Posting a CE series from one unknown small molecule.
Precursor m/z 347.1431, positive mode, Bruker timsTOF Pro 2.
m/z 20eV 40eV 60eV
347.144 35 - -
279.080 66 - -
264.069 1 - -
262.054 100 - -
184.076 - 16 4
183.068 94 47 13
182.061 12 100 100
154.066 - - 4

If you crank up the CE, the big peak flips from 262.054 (C13H12NO3S+) to 182.061 (C12H8NO+).
ADDUCT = [M+H]+
FORMULA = C18H22N2O3S
SMILES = CC(NCc1cccnc1Oc1cccc(S(C)(=O)=O)c1)C1CC1
